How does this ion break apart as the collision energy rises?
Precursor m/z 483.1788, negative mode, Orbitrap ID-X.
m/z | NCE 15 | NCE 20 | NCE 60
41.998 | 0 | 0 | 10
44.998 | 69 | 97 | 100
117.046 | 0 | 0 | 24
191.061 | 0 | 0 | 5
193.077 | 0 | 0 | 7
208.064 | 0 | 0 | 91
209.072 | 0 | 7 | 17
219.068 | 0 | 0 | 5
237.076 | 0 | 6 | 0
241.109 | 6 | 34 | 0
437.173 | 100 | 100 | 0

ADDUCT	[M+HCOO]-
FRAGMENTS	437.173 C25H21N6O2-
FORMULA	C25H22N6O2
SMILES	COc1ccccc1-n1nnc(C(=O)NCCc2c[nH]c3ccccc23)c1-c1ccccn1
